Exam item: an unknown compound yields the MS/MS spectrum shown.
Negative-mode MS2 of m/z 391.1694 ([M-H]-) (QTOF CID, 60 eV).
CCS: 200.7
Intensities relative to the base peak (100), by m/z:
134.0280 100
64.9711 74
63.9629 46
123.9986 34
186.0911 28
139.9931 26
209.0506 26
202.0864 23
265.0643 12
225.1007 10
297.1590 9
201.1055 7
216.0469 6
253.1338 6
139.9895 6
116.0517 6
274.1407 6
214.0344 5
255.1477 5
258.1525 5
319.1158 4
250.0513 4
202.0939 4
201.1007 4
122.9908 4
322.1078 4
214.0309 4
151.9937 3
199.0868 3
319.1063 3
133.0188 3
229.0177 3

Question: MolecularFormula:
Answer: C20H28N2O4S
Question: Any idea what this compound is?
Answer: N-(cyclopropylmethyl)-3-{2-ethoxy-6-azaspiro[3.4]octane-6-carbonyl}benzene-1-sulfonamide
Question: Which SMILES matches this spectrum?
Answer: CCOC1CC2(CCN(C(=O)c3cccc(S(=O)(=O)NCC4CC4)c3)C2)C1
